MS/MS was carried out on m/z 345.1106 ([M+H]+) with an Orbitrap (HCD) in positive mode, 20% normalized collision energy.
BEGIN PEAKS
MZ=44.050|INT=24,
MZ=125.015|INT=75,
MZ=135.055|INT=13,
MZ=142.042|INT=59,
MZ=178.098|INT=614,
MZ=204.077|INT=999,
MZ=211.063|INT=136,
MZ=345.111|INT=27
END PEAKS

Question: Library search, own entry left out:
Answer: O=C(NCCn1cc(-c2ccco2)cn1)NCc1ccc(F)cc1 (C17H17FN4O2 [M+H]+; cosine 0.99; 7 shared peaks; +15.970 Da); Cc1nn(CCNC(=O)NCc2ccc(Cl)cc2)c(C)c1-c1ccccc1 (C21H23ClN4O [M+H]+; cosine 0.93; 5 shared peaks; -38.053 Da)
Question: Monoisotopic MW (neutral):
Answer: 344.1040
Question: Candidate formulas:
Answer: C17H16F4O3 (-0.7 ppm), C17H17ClN4O2 (-2.0 ppm), C10H17ClN10S (-4.0 ppm), C10H22ClN4O5P (+4.9 ppm); 48 CHNOPSFCl formulas within 5 ppm
Question: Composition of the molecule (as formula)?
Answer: C17H17ClN4O2
Question: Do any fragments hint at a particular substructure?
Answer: 125.015 = chlorobenzyl
Question: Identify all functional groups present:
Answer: urea; benzene ring; furan; pyrazole; aryl chloride
Question: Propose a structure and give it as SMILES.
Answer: O=C(NCCn1cc(-c2ccoc2)cn1)NCc1ccc(Cl)cc1
